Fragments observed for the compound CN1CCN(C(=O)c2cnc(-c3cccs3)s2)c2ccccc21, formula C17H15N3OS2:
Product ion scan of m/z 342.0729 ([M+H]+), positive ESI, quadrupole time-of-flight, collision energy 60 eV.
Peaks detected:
106.066 35
110.006 19
126.968 21
131.061 46
132.069 76
133.077 36
139.976 36
146.085 18
147.092 100
165.979 63
CCS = 178.1
